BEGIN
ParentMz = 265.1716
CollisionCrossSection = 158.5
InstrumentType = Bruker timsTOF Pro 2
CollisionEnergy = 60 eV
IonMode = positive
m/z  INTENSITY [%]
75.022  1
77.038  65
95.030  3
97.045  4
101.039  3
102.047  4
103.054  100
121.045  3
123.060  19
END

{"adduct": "[M+H]+", "formula": "C15H21FN2O", "smiles": "CCC(N)C(=O)N(CCc1cccc(F)c1)C1CC1"}
